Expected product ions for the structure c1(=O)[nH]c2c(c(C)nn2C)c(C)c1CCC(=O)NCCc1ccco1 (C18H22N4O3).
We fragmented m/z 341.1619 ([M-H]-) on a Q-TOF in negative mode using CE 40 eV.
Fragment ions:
m/e: 161.0589 174.0674 176.0834 188.0826 189.0905 200.0466 202.0987 204.1144 211.0988 214.0864 215.0704 227.0937 228.0776 229.1095 230.0940 341.1602
RelativeIntensity: 5 26 29 86 25 16 100 6 9 9 95 50 41 35 91 8
Ion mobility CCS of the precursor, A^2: 184.1
